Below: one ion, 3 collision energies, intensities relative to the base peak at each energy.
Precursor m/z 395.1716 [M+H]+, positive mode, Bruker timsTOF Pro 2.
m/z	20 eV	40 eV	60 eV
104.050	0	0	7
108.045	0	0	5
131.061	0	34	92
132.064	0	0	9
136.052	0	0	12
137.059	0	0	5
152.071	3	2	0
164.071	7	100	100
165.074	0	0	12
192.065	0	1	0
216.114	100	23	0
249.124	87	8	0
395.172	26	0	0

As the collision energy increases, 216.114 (C12H14N3O+) gives way to 164.071 (C9H10NO2+) as the dominant ion.
{"fragments": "249.124 C13H17N2O3+, 216.114 C12H14N3O+, 164.071 C9H10NO2+, 136.052 C6H6N3O+, 131.061 C8H7N2+", "formula": "C21H22N4O4", "smiles": "CCN(CC(=O)Nc1cccc(C#N)c1)CC(=O)Nc1ccc2c(c1)OCCO2"}
